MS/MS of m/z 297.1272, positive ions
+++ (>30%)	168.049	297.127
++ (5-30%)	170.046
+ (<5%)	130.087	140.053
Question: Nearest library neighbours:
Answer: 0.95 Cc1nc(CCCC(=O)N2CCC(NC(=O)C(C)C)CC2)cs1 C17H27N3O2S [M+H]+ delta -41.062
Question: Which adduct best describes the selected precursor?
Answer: [M+H]+
Question: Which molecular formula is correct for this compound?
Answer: C14H20N2O3S
Question: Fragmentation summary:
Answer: 168.049 C8H10NOS+, 140.053 C7H10NS+, 130.087 C6H12NO2+
Question: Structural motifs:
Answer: carboxylic acid; amide; piperidine; thiazole
Question: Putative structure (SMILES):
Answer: Cc1nc(CCCC(=O)N2CCCC(C(=O)O)C2)cs1
Question: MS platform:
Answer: Bruker timsTOF Pro 2
Question: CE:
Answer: 20 eV
Question: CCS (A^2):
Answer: 165.1
